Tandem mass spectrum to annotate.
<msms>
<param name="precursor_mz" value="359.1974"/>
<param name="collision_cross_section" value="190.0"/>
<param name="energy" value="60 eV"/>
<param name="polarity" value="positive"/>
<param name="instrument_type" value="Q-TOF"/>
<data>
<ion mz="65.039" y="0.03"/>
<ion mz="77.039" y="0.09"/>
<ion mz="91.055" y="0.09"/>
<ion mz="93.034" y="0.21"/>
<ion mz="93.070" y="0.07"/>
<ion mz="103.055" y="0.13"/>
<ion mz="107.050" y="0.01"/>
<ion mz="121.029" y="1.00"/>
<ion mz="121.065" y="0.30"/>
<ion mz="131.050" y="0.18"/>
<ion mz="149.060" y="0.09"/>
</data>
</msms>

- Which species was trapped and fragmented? [M+H]+
- Determine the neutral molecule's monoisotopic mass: 358.1893
- The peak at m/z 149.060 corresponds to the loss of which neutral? C11H18N2O2
- From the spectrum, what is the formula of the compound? C20H26N2O4
- Calc. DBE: 9
- Notes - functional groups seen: amide, benzene ring
- Suggested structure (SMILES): CCOc1ccccc1C(=O)NCC(=O)NC1C2CCOC2C12CCC2
